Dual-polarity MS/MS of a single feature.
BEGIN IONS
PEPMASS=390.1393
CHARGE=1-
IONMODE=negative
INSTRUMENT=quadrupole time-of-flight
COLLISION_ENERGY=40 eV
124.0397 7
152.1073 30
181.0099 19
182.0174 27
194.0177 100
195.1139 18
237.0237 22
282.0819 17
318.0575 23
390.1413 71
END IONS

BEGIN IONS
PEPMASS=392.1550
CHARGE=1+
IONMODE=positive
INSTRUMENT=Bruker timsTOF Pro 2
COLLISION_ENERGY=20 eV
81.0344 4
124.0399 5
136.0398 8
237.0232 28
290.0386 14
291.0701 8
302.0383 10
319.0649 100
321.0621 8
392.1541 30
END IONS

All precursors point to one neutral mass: 391.1466 from 390.1393 as [M-H]-, 391.1477 from 392.1550 as [M+H]+.
Which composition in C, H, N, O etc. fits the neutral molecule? C20H23ClFN3O2. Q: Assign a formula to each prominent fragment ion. from the [M+H]+ precursor, 319.0649 C16H13ClFN2O2+; 302.0383 C16H10ClFNO2+; 291.0701 C15H13ClFN2O+; 290.0386 C15H10ClFNO2+; 237.0232 C11H7ClFN2O+. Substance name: N-[2-(5-chloro-6-fluoro-1H-indol-3-yl)ethyl]-5-[(diethylamino)methyl]furan-2-carboxamide. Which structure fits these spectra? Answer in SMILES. CCN(CC)Cc1ccc(C(=O)NCCc2c[nH]c3cc(F)c(Cl)cc23)o1.
